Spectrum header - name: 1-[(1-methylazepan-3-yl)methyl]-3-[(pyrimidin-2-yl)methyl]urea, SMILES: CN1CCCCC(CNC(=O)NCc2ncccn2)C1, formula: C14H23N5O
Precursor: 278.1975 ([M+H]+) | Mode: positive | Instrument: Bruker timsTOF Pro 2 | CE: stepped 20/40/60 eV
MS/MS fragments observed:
81.045 (2, C4H5N2+), 93.045 (2, C5H5N2+), 110.072 (4, C5H8N3+), 124.113 (5, C8H14N+), 126.128 (8, C8H16N+), 136.051 (2, C6H6N3O+), 169.134 (100, C9H17N2O+), 278.198 (10, C14H24N5O+)
